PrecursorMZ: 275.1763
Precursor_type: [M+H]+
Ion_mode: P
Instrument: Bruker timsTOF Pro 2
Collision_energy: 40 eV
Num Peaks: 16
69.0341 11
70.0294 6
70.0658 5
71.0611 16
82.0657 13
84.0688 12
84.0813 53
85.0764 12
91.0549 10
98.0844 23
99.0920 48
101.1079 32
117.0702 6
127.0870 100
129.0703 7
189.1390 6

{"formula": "C16H22N2O2", "fragments": "127.0870 C6H11N2O+; 99.0920 C5H11N2+; 84.0813 C5H10N+", "groups": "amide; secondary amine; benzene ring; piperazine", "smiles": "CC1CN(C(=O)C2CCOC2c2ccccc2)CCN1"}
